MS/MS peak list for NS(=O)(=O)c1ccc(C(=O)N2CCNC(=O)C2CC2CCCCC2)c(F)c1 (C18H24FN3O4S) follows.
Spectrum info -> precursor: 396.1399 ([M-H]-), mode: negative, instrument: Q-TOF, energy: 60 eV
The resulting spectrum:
77.966	46
88.020	85
89.027	112
90.035	49
109.034	999
110.018	56
135.036	91
137.028	270
145.041	46
153.997	444
158.048	41
159.055	99
166.124	43
172.996	672
174.003	237
215.070	81
